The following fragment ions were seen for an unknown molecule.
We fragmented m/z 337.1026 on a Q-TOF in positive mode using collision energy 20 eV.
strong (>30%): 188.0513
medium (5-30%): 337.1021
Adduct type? [M+H]+
Formula: C16H17FN2O3S
Proposed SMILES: c1(F)ccc(-c2c[nH]cc2C(=O)N2CC(S(=O)(=O)CC)C2)cc1
Structure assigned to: 3-[3-(ethanesulfonyl)azetidine-1-carbonyl]-4-(4-fluorophenyl)-1H-pyrrole
